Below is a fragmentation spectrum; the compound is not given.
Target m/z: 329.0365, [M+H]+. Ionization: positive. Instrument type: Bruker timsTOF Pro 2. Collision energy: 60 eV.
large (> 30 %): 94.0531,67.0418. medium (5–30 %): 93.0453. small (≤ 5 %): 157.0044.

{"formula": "C13H13ClN2O4S", "smiles": "c1ncccc1NS(=O)(=O)c1cc(OC)c(Cl)cc1OC"}
